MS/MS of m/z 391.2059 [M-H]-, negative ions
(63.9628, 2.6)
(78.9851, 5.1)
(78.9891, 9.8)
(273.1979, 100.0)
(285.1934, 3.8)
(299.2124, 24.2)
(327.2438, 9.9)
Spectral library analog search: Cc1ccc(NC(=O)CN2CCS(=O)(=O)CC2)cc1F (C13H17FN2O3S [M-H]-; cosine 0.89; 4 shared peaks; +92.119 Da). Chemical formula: C21H32N2O3S. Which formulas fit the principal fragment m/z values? 327.2438 C21H31N2O-; 299.2124 C19H27N2O-; 273.1979 C17H25N2O-. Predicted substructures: amide, sulfone, tertiary amine, benzene ring. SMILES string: CC(C)(C)c1ccc(C2(NC(=O)CN3CCS(=O)(=O)CC3)CCCC2)cc1. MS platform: Bruker timsTOF Pro 2. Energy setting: 40 eV. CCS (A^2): 195.8.
